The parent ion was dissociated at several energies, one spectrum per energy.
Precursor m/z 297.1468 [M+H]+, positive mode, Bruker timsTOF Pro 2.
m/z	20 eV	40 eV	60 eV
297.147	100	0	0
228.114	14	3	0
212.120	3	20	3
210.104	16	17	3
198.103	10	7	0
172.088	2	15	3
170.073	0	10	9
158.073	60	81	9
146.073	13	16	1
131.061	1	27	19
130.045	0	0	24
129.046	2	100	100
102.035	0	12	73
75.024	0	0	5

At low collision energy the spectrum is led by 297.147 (C15H17N6O+); at high energy, 129.046 (C8H5N2+) takes over.
Fragments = 228.114 C13H14N3O+, 212.120 C13H14N3+, 210.104 C13H12N3+, 172.088 C10H10N3+, 170.073 C10H8N3+, 158.073 C9H8N3+, 146.073 C8H8N3+, 131.061 C8H7N2+
Formula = C15H16N6O
Smiles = OC1(Cn2ccnn2)CCN(c2cnc3ccccc3n2)C1
